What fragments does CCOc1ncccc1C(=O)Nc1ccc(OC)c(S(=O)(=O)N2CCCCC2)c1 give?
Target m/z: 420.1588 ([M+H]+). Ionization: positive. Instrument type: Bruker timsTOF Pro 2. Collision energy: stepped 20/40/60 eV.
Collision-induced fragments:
[420.160,560] [C20H26N3O5S+]
[392.128,172] [C18H22N3O5S+]
[374.117,124] [C18H20N3O4S+]
[271.112,156]
[225.067,30] [C13H9N2O2+]
[197.071,39] [C12H9N2O+]
[150.056,587] [C8H8NO2+]
[122.061,31] [C7H8NO+]
[122.024,1000] [C6H4NO2+]
[94.066,42] [C6H8N+]
[94.029,156] [C5H4NO+]
[84.081,153] [C5H10N+]
Ion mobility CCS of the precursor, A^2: 202.2
